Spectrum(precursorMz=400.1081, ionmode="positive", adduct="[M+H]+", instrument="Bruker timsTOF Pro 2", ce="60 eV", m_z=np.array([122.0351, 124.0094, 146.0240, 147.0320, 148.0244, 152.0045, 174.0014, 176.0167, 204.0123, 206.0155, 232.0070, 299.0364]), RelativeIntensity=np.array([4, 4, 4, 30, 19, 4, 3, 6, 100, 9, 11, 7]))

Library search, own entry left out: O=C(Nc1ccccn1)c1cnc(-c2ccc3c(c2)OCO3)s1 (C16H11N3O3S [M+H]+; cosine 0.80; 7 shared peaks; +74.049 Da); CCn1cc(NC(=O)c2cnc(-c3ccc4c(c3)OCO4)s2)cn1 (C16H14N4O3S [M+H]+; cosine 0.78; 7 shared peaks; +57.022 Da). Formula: C18H17N5O4S. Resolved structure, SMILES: CN(C)C(=O)Cn1cc(NC(=O)c2cnc(-c3ccc4c(c3)OCO4)s2)cn1.
